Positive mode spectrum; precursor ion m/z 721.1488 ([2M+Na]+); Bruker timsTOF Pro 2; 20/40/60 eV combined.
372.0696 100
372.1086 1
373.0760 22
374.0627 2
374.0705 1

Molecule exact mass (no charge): 349.0796
What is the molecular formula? C14H17F2NO5S
Formula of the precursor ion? C28H34F4N2NaO10S2+
